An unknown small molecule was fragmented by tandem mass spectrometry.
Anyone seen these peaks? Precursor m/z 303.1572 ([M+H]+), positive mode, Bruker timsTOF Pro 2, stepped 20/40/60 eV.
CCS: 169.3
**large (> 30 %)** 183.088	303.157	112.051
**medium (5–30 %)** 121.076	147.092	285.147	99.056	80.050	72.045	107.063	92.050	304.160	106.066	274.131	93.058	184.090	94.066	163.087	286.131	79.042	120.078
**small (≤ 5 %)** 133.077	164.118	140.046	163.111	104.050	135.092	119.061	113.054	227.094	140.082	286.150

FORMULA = C14H18N6O2
NAME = 4-methyl-1-{2-oxo-2-[2-(pyridin-4-yl)piperazin-1-yl]ethyl}-4,5-dihydro-1H-1,2,4-triazol-5-one
SMILES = Cn1cnn(CC(=O)N2CCNCC2c2ccncc2)c1=O
